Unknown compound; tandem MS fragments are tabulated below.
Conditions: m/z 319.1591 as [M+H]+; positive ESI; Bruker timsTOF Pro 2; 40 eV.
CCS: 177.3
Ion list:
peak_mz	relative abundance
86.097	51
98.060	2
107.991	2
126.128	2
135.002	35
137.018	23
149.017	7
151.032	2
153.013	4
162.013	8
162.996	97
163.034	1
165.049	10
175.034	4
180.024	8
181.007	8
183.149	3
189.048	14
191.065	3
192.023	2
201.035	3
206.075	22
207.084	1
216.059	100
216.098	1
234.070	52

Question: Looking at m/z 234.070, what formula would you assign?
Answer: C11H12N3OS+
Question: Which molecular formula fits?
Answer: C16H22N4OS
Question: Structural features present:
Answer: amide, tertiary amine, pyridine, piperidine, thiazole
Question: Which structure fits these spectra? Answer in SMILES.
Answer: CC(C)(CNC(=O)c1nc2cccnc2s1)N1CCCCC1
